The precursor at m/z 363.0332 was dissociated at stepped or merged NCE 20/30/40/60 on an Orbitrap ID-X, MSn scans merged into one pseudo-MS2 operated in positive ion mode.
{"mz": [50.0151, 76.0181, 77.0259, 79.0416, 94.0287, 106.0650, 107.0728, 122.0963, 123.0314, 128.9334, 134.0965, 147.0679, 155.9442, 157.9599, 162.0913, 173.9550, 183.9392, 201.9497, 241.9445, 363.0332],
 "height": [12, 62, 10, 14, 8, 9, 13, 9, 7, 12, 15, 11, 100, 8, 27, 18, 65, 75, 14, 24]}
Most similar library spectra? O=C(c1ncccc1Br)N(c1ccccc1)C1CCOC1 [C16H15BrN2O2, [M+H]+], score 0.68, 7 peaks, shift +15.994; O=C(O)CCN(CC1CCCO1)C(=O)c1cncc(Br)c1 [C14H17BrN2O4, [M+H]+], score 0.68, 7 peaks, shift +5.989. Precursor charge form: [M+H]+. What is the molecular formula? C16H15BrN2O3. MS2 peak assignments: 201.9497 C6H5BrNO2+; 183.9392 C6H3BrNO+; 155.9442 C5H3BrN+. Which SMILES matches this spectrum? Cc1cccc(N(C)C(=O)COC(=O)c2cncc(Br)c2)c1.
